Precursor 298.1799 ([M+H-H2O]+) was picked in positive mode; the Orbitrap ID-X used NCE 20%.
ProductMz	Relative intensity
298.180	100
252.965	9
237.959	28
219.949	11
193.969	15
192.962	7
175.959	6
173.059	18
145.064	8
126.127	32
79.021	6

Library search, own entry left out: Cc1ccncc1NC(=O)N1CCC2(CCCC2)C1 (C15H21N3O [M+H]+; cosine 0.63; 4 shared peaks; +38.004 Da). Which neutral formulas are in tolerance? C17H27F2NS (-0.1 ppm), C19H25NO3 (-0.8 ppm), C16H26FNO4 (-4.4 ppm); 12 CHNOPSFCl formulas within 5 ppm. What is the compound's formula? C19H25NO3. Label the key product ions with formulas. 173.059 C11H9O2+, 145.064 C10H9O+, 126.127 C8H16N+. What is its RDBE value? 8. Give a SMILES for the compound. O=C(O)C(CC(=O)N1CC2CCCCC2C1)Cc1ccccc1. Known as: Mitiglinide.
